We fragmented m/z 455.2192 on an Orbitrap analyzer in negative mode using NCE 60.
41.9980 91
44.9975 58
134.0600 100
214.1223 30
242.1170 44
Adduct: [M+HCOO]-
Candidate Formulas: C24H30N2O4 (+1.1 ppm), C16H31F5N2O4 (+1.5 ppm), C17H27F5N6 (-1.8 ppm), C16H34N4O6S (+2.7 ppm); 38 CHNOPSFCl formulas within 5 ppm
Formula: C24H30N2O4
Fragments: 44.9975 CHO2-; 41.9980 CNO-
Smiles: COC(=O)C(CC(C)C)NC(=O)C(Cc1ccccc1)NC(=O)c1ccc(C)cc1
